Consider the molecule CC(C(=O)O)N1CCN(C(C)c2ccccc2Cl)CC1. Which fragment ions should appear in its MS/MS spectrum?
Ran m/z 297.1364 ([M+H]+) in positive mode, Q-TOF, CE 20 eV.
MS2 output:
strong (>30%): 139.0314 [C8H8Cl+] 159.1134 [C7H15N2O2+] 297.1372 [C15H22ClN2O2+]
medium (5-30%): 113.1075 [C6H13N2+] 157.0972 [C7H13N2O2+]
weak (<5%): 84.0684 [C4H8N2+]
